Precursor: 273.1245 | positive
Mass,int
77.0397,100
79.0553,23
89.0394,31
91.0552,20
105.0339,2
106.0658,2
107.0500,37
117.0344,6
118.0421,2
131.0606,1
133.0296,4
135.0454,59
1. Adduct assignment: [M+H]+
2. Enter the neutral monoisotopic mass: 272.1161
3. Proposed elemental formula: C15H16N2O3
4. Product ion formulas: 135.0454 C8H7O2+; 133.0296 C8H5O2+; 117.0344 C8H5O+; 107.0500 C7H7O+; 91.0552 C7H7+; 89.0394 C7H5+; 79.0553 C6H7+; 77.0397 C6H5+
5. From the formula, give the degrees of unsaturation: 9
6. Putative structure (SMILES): CC(C)c1cc(=O)n(Cc2cccc(C(=O)O)c2)cn1
7. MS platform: Bruker timsTOF Pro 2
8. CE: 60 eV
